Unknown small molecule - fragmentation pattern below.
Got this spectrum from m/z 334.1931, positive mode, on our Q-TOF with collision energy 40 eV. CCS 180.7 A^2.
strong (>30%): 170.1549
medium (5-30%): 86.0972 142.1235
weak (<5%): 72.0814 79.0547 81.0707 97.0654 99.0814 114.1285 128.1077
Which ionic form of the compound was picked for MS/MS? [M+H]+
Determine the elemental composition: C18H24FN3O2
Library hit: {[3-(2-fluorophenyl)-1,2,4-oxadiazol-5-yl]methyl}[(oxan-2-yl)methyl]propylamine
Report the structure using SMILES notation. CCCN(Cc1nc(-c2ccccc2F)no1)CC1CCCCO1
